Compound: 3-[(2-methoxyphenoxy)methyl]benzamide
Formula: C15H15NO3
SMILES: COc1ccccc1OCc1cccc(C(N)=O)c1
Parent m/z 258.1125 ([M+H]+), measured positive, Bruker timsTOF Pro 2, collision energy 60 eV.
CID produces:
94.041;1.00 77.038;0.85 122.036;0.65 152.062;0.54 79.054;0.38 66.046;0.29 106.065;0.29 91.055;0.28 137.060;0.22 65.039;0.20 78.034;0.12 141.070;0.09
CCS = 164.2
